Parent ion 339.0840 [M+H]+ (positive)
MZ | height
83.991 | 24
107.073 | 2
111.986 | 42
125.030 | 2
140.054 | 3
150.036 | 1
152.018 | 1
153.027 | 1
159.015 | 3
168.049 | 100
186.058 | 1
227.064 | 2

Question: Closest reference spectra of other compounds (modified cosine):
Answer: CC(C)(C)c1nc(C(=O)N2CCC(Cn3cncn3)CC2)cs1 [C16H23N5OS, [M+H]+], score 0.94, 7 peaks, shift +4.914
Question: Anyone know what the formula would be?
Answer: C15H18N2O3S2
Question: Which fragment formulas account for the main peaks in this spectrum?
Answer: 168.049 C8H10NOS+, 111.986 C4H2NOS+, 83.991 C3H2NS+
Question: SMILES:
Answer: n1c(C(=O)Nc2ccccc2S(C)(=O)=O)csc1C(C)(C)C
Question: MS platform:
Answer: Bruker timsTOF Pro 2
Question: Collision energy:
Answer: 60 eV
Question: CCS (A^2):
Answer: 179.9
